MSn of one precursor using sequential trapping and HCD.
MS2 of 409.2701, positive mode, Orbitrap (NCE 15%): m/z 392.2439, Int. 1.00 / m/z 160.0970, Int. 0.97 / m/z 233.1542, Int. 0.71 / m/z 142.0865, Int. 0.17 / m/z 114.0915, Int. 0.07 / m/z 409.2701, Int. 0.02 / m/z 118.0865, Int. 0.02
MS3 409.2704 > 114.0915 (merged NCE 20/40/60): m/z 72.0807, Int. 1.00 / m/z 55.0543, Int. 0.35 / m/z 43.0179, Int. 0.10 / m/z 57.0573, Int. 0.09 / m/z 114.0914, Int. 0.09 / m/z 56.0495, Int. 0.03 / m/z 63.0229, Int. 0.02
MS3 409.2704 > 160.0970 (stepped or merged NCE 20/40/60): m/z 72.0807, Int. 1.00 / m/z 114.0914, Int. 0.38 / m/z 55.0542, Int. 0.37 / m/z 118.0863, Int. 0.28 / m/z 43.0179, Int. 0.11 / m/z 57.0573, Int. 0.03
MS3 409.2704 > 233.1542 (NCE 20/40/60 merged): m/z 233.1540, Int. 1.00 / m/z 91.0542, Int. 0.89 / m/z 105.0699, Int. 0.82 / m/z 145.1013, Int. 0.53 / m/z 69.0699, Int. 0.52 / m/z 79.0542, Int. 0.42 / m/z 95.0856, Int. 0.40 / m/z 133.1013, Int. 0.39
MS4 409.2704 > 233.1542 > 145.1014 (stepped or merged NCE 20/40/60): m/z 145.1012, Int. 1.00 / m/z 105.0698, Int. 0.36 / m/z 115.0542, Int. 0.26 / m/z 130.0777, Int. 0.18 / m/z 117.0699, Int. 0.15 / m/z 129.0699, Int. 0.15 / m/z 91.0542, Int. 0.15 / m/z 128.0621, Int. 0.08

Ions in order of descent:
C22H37N2O5+ -(C16H25NO4)-> C6H12NO+
C22H37N2O5+ -(C15H23NO2)-> C7H14NO3+
C22H37N2O5+ -(C7H16N2O3)-> C15H21O2+ -(C4H8O2)-> C11H13+
Question: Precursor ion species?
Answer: [M+NH4]+
Question: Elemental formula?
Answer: C22H33NO5
Question: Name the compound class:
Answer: Organoheterocyclic compounds > Naphthofurans
Question: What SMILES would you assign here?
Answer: C(NC(C)=O)(C(=O)OC1CCC(C)(C)C2CC=C3C(=O)OCC3C12C)C(C)C
Question: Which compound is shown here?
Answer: Berkedrimane A
Question: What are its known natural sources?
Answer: Penicillium solitum
